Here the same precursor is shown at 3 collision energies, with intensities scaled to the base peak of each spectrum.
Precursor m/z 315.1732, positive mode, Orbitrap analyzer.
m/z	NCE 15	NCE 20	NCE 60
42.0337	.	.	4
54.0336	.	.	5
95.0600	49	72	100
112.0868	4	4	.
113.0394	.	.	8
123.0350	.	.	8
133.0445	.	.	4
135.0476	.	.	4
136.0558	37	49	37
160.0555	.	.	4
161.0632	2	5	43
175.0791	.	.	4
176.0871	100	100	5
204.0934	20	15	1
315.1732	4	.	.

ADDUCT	[M+H]+
FRAGMENTS	204.0934 C11H11FN3+; 95.0600 C5H7N2+
FORMULA	C16H19FN6
SMILES	Cc1c(C(C)NCc2cnn(C)c2)nnn1-c1ccc(F)cc1
